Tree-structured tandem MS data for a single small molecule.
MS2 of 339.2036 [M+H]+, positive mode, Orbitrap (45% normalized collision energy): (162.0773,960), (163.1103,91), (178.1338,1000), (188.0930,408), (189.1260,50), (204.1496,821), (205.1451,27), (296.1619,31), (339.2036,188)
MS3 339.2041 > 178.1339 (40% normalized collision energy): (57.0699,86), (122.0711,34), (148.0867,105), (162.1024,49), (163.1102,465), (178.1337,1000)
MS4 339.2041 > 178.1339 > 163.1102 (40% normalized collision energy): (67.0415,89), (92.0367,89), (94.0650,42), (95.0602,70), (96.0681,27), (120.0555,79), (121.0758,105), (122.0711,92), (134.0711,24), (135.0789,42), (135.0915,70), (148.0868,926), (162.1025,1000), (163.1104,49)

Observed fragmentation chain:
C17H23N8+ -(C7H7N5)-> C10H16N3+ -(CH3)-> C9H13N3+
1. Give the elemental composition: C17H22N8
2. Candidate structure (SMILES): CC(C)(C)c1ccc(N2CCN(c3ncnc4[nH]ncc34)CC2)nn1
